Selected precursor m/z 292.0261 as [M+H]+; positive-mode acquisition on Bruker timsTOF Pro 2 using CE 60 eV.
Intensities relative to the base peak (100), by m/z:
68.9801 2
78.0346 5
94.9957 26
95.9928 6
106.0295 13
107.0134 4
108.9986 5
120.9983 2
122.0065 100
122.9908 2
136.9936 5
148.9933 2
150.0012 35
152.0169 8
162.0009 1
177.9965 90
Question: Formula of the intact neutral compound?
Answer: C11H8F3NO3S
Question: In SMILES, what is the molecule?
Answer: COC(=O)c1ccc2nc(SCC(F)(F)F)oc2c1
